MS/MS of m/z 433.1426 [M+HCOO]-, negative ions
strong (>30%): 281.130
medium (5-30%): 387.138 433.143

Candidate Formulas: C10H26Cl2N10S (+1.1 ppm), C20H24N2O4S (-3.3 ppm), C10H22ClF5N6O2 (+8.0 ppm), C9H22F5N6O3P (+8.5 ppm); 131 CHNOPSFCl formulas within 10 ppm
Formula: C20H24N2O4S
Precursor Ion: C21H25N2O6S-
Fragments: 387.138 C20H23N2O4S-, 281.130 C17H17N2O2-
Smiles: c1cc(CNC(=O)NCCS(C)(=O)=O)ccc1-c1ccc2c(c1)CC(C)O2
Instrument: Bruker timsTOF Pro 2
Collision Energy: 20 eV
Ccs: 216.2
